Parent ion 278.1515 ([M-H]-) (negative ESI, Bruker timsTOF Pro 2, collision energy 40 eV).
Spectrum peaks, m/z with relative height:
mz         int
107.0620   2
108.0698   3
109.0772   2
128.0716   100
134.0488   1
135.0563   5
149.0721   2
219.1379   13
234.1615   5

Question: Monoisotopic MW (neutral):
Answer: 279.1583
Question: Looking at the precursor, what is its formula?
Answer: C14H20N3O3-
Question: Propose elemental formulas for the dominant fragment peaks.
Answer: 234.1615 C13H20N3O-; 135.0563 C7H7N2O-; 128.0716 C6H10NO2-
Question: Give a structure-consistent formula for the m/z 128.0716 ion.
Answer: C6H10NO2-
Question: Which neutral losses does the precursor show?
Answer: CO2 (carbon dioxide) to 234.1615
Question: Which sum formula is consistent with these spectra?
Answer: C14H21N3O3
Question: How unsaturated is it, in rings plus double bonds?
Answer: 6
Question: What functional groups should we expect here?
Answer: carboxylic acid; amide; piperidine; pyrazole
Question: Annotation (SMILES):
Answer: Cc1nn(C)c(C)c1CC(=O)N1CCC(C(=O)O)CC1
